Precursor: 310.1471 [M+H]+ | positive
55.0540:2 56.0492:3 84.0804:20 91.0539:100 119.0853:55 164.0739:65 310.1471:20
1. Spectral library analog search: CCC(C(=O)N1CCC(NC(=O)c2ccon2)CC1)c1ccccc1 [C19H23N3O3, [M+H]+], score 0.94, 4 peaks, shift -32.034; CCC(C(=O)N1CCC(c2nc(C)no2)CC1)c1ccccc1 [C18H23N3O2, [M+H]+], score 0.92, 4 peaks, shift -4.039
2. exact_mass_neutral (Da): 309.1399
3. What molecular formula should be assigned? C16H23NO3S
4. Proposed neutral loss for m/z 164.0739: C10H10O
5. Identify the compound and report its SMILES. CCC(C(=O)N1CCC(S(C)(=O)=O)CC1)c1ccccc1
6. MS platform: Orbitrap ID-X
7. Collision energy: NCE 20/30/60 merged
